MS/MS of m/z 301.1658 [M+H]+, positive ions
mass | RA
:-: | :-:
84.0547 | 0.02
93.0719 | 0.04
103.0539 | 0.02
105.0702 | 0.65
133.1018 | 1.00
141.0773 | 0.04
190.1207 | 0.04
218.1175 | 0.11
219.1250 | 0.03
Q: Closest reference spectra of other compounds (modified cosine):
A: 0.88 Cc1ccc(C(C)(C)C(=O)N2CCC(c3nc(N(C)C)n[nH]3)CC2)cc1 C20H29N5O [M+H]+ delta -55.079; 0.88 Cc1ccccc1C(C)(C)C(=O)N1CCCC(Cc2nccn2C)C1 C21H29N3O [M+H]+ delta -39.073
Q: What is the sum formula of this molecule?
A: C16H20N4O2
Q: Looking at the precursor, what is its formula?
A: C16H21N4O2+
Q: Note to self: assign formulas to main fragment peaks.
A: 218.1175 C13H16NO2+, 141.0773 C5H9N4O+, 133.1018 C10H13+
Q: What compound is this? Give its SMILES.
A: Cc1ccc(C(C)(C)C(=O)NCC(=O)Nc2cn[nH]c2)cc1
Q: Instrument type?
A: Bruker timsTOF Pro 2
Q: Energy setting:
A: 20/40/60 eV combined
Q: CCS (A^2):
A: 177.4
